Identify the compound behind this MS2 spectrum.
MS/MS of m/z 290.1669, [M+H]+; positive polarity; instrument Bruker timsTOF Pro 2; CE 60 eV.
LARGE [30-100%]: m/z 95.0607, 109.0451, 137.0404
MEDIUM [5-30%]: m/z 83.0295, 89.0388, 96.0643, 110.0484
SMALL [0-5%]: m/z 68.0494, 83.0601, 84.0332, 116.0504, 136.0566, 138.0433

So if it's [M+H]+, the molecule itself is 290.1669 - 1.0073 = 289.1596 Da.
Formula: C16H20FN3O, +2.0 ppm, RDBE 8 (one of 13 candidates at 10 ppm).
Candidate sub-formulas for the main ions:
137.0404 C8H6FO+, loss of C8H15N3
109.0451 C7H6F+, loss of C9H15N3O; fluorobenzyl
95.0607 C5H7N2+, loss of C11H14FNO
89.0388 C7H5+, loss of C9H16FN3O
68.0494 C4H6N+, loss of C12H15FN2O
Rough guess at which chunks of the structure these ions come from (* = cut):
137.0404 *C(=O)c1cccc(C)c1F
109.0451 *c1cccc(C)c1F
95.0607 *Cc1cnn(C)c1
89.0388 *c1cccc(C)c1*
Verdict: 2-fluoro-3-methyl-N-[(1-methyl-1H-pyrazol-4-yl)methyl]-N-propylbenzamide, formula C16H20FN3O, SMILES CCCN(Cc1cnn(C)c1)C(=O)c1cccc(C)c1F.
